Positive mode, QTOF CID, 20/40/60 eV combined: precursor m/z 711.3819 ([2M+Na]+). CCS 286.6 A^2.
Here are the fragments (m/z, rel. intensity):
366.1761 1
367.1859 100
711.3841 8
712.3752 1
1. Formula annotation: C17H24N6O2
